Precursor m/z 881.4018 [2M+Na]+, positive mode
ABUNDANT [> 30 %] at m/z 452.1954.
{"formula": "C26H27N3O3", "fragments": "452.1954 C26H27N3NaO3+", "rdbe": "15", "instrument": "Bruker timsTOF Pro 2", "collision_energy": "60 eV", "ccs": "285.0"}
